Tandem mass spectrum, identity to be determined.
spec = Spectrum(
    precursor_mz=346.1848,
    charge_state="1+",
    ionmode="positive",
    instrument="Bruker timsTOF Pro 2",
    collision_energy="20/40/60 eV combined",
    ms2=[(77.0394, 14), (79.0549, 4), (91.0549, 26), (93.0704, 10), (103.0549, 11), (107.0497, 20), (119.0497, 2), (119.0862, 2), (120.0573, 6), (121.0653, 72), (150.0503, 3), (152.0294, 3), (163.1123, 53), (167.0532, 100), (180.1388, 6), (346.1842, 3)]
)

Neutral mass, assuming [M+H]+: 346.1848 - 1.0073 = 345.1775 Da.
Only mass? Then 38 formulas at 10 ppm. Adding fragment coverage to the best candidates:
C17H28FNO3S +0.4 ppm, 87%
C20H27NO2S +3.7 ppm, 87%
C12H23N7O5 +4.2 ppm, 87%
Peak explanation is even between C20H27NO2S and C12H23N7O5. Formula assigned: C20H27NO2S (+3.7 ppm, RDBE 8).
Candidate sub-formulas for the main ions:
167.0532 C9H11OS+, loss of C11H17NO
163.1123 C11H15O+, loss of C9H13NOS
121.0653 C8H9O+, loss of C12H19NOS
107.0497 C7H7O+, loss of C13H21NOS
103.0549 C8H7+, loss of C12H21NO2S
91.0549 C7H7+, loss of C13H21NO2S; benzyl/tropylium
77.0394 C6H5+, loss of C14H23NO2S; phenyl
Proposed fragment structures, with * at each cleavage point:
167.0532 *C(C)c1ccc(S(C)=O)cc1
163.1123 *Cc1cccc(OCC(C)C)c1
121.0653 *COc1cccc(C*)c1
103.0549 *c1ccc(C(*)C)cc1
Solution: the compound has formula C20H27NO2S and SMILES CC(C)COc1cccc(CNC(C)c2ccc(S(C)=O)cc2)c1.
